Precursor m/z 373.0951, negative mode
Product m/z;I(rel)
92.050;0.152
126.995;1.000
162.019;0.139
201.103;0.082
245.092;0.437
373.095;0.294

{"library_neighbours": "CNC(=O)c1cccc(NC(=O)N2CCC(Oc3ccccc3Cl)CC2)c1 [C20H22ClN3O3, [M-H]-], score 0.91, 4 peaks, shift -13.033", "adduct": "[M-H]-", "formula": "C19H19ClN2O4", "precursor_ion": "C19H18ClN2O4-", "fragments": "245.092 C13H13N2O3-; 201.103 C12H13N2O-; 162.019 C8H4NO3-; 126.995 C6H4ClO-; 92.050 C6H6N-", "smiles": "O=C(O)c1cccc(NC(=O)N2CCC(Oc3ccccc3Cl)CC2)c1", "instrument": "Orbitrap ID-X", "collision_energy": "NCE 20/30/60 merged"}
